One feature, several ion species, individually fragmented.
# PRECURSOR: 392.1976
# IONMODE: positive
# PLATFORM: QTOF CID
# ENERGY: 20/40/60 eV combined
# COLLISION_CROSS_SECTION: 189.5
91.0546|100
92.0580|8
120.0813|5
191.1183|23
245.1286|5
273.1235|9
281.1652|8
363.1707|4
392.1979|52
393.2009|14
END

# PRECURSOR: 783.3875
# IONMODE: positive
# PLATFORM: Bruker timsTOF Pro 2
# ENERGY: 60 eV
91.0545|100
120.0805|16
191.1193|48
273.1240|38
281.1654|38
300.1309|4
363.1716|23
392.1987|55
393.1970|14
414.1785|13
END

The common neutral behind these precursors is 391.1903 from 392.1976 as [M+H]+, 391.1901 from 783.3875 as [2M+H]+.
Question: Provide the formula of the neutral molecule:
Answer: C23H25N3O3
Question: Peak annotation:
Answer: from the [2M+H]+ precursor, 392.1987 C23H26N3O3+, 281.1654 C18H21N2O+, 273.1240 C15H17N2O3+, 191.1193 C11H15N2O+, 91.0545 C7H7+
Question: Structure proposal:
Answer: Cc1cc(NC(=O)C2CC(=O)N(Cc3ccccc3)C2)ccc1N1CCCC1=O
